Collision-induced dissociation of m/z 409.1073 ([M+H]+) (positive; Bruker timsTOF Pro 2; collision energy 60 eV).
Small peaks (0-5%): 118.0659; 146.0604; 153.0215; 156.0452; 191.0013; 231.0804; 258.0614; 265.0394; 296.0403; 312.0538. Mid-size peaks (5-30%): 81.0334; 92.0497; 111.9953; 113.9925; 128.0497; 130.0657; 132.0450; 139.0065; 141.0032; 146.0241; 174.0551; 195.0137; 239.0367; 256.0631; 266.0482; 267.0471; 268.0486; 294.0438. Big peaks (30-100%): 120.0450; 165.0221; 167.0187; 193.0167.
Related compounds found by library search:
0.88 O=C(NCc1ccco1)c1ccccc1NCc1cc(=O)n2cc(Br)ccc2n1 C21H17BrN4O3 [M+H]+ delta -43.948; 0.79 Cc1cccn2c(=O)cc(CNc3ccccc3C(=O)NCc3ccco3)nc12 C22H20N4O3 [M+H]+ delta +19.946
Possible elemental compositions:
C21H17ClN4O3 (+2.7 ppm), C16H14F6N4O2 (-5.1 ppm), C15H21F5O5S (-7.3 ppm), C15H28Cl2F2N2S2 (-9.5 ppm); 225 CHNOPSFCl formulas within 10 ppm
Formula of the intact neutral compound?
C21H17ClN4O3
Best-matching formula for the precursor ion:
C21H18ClN4O3+
Best-matching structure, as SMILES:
O=C(NCc1ccco1)c1ccccc1NCc1cc(=O)n2cc(Cl)ccc2n1
